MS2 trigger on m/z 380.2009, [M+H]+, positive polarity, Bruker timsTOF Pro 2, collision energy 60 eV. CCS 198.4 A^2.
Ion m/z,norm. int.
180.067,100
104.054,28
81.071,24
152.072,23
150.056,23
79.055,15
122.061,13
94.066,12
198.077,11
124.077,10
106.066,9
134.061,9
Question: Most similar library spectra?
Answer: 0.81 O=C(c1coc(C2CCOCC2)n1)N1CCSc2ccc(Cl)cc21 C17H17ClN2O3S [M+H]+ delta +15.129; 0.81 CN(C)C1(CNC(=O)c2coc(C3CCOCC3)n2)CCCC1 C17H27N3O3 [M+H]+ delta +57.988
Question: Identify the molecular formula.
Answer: C19H29N3O3S
Question: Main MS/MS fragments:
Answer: 180.067 C9H10NO3+, 104.054 C4H10NS+, 81.071 C6H9+
Question: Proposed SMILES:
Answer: O=C(NCC1(N2CCSCC2)CCCC1)c1coc(C2CCOCC2)n1
Question: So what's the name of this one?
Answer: 2-(oxan-4-yl)-N-{[1-(thiomorpholin-4-yl)cyclopentyl]methyl}-1,3-oxazole-4-carboxamide
